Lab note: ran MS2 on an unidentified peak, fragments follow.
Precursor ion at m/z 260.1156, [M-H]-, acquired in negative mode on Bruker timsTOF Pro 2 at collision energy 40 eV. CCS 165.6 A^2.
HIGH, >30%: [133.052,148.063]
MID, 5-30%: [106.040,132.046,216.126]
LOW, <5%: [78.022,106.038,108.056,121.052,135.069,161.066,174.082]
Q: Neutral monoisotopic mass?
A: 261.1226
Q: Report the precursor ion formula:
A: C12H14N5O2-
Q: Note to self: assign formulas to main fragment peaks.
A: 216.126 C11H14N5-; 148.063 C6H6N5-; 133.052 C6H5N4-; 121.052 C5H5N4-
Q: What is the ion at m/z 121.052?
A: C5H5N4-
Q: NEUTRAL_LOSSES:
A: CO2 (carbon dioxide) to 216.126
Q: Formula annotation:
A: C12H15N5O2
Q: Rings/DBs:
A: 8
Q: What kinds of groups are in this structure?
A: carboxylic acid, aniline nitrogen, piperidine
Q: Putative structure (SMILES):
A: c1(N2CCCC(C(=O)O)C2)ccc2nc(C)nn2n1
